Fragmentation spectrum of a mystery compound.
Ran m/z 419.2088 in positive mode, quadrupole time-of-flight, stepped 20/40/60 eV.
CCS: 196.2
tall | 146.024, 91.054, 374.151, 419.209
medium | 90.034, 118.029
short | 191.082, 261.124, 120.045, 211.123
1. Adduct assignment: [M+H]+
2. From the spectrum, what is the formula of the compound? C24H26N4O3
3. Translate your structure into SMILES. CN(C)C(=O)c1ccc(NC(=O)C2CCOC2c2cnn(Cc3ccccc3)c2)cc1
